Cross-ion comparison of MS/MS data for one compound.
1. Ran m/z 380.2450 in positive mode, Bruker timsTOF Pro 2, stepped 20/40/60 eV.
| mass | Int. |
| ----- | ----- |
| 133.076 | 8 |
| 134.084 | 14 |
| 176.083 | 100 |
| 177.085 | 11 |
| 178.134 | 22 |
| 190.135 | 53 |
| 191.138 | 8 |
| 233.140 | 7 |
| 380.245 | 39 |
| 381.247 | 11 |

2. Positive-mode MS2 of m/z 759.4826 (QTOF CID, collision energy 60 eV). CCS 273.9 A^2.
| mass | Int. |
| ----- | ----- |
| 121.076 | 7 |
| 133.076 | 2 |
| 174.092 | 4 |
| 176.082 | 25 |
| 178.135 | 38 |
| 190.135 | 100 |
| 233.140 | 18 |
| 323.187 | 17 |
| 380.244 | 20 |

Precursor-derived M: 379.2377 from 380.2450 as [M+H]+; 379.2377 from 759.4826 as [2M+H]+.
- Molecular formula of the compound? C22H29N5O
- Which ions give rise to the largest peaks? from the [M+H]+ precursor, 190.135 C11H16N3+, 178.134 C10H16N3+, 176.083 C9H10N3O+, 134.084 C8H10N2+, 133.076 C8H9N2+
- Give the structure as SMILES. Cc1ccc2c(c1)CCN(C(=O)NCc1ccc(N3CCN(C)CC3)nc1)C2
- Putative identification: 6-methyl-N-{[6-(4-methylpiperazin-1-yl)pyridin-3-yl]methyl}-1,2,3,4-tetrahydroisoquinoline-2-carboxamide
